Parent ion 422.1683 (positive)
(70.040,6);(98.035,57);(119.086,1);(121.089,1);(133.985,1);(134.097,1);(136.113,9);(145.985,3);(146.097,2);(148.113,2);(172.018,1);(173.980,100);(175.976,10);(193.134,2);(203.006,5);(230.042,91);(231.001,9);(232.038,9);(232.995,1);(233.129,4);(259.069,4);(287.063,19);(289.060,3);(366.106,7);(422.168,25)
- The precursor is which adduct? [M+H]+
- Which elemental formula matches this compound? C19H27N5O2S2
- What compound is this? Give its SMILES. Cc1cc(C)c(NC(=O)CNC(=O)CSc2nnc(NC(C)(C)C)s2)c(C)c1
- Instrument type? Bruker timsTOF Pro 2
- Which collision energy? stepped 20/40/60 eV
- CCS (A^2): 195.5
